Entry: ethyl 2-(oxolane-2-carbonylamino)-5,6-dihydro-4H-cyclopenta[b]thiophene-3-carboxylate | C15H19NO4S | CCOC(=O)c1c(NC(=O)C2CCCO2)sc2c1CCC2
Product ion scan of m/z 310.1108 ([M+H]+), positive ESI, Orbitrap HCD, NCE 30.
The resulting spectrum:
mz, Int. %, annotation
71.049, 100, C4H7O+
79.021, 2, 
111.026, 2, C6H7S+
123.027, 2, C7H7S+
166.032, 16, C8H8NOS+
167.085, 7, 
184.042, 5, C8H10NO2S+
192.011, 2, C9H6NO2S+
194.027, 11, C9H8NO2S+
212.074, 72, C10H14NO2S+
218.063, 8, C12H12NOS+
220.079, 2, C12H14NOS+
234.057, 3, C12H12NO2S+
246.058, 22, C13H12NO2S+
264.069, 73, C13H14NO3S+
310.110, 11, C15H20NO4S+
